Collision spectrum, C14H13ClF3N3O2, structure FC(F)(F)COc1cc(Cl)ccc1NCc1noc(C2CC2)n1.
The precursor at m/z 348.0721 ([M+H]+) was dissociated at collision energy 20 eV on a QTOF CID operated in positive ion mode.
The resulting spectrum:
# major (over 30%)
313.103,312.096,238.024
# moderate (5 to 30%)
348.073,280.046,265.062,249.066,248.059,244.069
# minor (up to 5%)
250.065,180.033
CCS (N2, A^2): 176.8
